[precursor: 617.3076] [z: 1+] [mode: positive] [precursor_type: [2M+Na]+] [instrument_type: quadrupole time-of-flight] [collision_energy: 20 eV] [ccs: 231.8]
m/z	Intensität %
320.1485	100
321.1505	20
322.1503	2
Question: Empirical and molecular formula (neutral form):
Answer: C16H19N5O
Question: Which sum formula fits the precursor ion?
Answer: C32H38N10NaO2+
